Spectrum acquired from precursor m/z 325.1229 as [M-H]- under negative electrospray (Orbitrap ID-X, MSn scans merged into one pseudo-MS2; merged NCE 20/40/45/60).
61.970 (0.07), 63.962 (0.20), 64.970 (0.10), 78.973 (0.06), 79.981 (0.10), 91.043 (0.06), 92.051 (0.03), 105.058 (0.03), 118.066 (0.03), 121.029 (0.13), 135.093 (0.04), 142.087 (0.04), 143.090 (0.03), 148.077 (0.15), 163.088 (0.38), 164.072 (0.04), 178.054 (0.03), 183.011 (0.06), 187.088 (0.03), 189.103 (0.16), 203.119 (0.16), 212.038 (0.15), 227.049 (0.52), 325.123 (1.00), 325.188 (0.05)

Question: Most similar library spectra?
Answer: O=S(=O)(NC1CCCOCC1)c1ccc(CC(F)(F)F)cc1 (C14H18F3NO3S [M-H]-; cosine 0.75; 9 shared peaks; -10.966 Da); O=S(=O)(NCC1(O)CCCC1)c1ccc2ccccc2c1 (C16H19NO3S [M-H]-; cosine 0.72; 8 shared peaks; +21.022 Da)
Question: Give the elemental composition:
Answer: C15H22N2O4S
Question: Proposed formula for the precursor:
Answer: C15H21N2O4S-
Question: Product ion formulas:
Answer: 227.049 C9H11N2O3S-, 212.038 C9H10NO3S-, 148.077 C9H10NO-, 79.981 H2NO2S-, 63.962 O2S-
Question: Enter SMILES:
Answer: CN(C)C(=O)c1cccc(S(=O)(=O)NC2CCCOCC2)c1
